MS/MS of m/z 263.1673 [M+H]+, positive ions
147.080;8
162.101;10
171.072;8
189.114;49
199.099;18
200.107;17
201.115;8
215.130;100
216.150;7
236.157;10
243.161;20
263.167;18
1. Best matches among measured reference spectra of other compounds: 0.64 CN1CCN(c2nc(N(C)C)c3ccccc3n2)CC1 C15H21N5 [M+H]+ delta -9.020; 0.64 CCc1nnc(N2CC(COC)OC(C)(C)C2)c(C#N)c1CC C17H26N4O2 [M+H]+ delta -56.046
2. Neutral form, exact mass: 262.1594
3. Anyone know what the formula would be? C14H19FN4
4. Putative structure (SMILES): n1nc(N2CCCC(F)C2)c(C#N)c(CC)c1CC
5. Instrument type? Bruker timsTOF Pro 2
6. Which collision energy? 40 eV
7. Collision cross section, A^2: 161.1
